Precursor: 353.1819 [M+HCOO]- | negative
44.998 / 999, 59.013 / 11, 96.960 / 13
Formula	C14H28O7
Precursor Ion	C15H29O9-
Fragments	44.998 CHO2-
Smiles	CC(C)CCC(O)CCOC1OC(CO)C(O)C(O)C1O
Name	(2R,3S,4S,5R,6R)-2-(hydroxymethyl)-6-(3-hydroxy-6-methylheptoxy)oxane-3,4,5-triol
Instrument	Orbitrap ID-X
Collision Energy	NCE 60%
